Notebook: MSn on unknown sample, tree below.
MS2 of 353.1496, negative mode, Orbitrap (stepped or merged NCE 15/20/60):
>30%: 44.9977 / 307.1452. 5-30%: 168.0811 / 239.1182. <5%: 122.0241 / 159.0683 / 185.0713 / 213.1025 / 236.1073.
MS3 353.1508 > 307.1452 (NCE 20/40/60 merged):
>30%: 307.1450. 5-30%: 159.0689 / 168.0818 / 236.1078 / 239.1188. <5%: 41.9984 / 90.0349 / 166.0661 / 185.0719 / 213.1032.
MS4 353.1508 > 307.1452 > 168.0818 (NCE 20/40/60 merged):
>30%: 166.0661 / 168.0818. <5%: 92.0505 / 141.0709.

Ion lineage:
C20H21N2O4- -(CH2O2)-> C19H19N2O2- -(C7H9NO2)-> C12H10N-
How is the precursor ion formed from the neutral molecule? [M+HCOO]-. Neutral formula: C19H20N2O2. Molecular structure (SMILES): CCN(C(=O)c1cccc(NC(=O)C2CC2)c1)c1ccccc1. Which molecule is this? 3-[(cyclopropylcarbonyl)amino]-N-ethyl-N-phenylbenzamide.
